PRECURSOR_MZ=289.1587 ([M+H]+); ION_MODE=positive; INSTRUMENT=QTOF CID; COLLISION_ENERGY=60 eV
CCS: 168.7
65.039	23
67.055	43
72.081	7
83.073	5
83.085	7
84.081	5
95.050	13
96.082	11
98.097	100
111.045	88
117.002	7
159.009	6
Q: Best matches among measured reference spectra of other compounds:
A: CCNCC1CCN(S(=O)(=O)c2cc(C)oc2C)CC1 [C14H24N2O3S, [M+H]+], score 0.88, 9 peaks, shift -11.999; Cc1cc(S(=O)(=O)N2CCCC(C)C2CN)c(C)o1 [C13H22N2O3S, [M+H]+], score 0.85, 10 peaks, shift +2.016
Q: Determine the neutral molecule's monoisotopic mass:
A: 288.1508
Q: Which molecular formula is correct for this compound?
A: C13H24N2O3S
Q: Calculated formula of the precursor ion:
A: C13H25N2O3S+
Q: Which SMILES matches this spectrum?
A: CC(C)C(N)CCN(C)S(=O)(=O)c1cc(C)oc1C
